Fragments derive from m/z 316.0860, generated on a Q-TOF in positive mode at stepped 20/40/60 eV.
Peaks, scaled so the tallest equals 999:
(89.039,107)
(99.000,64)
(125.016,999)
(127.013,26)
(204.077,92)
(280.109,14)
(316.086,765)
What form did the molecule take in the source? [M+H]+
Molecular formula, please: C16H14ClN3O2
Propose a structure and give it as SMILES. Cc1cc(C(=O)O)c2c(C)nn(Cc3ccccc3Cl)c2n1
Compound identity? 1-[(2-chlorophenyl)methyl]-3,6-dimethyl-1H-pyrazolo[3,4-b]pyridine-4-carboxylic acid
